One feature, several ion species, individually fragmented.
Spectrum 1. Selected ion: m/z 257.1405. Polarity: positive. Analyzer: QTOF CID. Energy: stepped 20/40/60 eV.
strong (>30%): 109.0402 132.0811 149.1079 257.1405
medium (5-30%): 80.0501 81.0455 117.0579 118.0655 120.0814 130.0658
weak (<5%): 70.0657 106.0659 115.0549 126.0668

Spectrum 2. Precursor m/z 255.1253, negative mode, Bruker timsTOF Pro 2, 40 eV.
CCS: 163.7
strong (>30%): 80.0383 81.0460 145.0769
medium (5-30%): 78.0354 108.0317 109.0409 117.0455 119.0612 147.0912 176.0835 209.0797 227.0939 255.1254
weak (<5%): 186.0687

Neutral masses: 256.1332 from 257.1405 as [M+H]+; 256.1326 from 255.1253 as [M-H]-.
Chemical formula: C14H16N4O
Top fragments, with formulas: from the [M+H]+ precursor, 149.1079 C9H13N2+; 132.0811 C9H10N+; 130.0658 C9H8N+; 117.0579 C8H7N+; 109.0402 C5H5N2O+
Identify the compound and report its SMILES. Cc1nc(C(=O)N2CCCC2c2cccnc2)c[nH]1
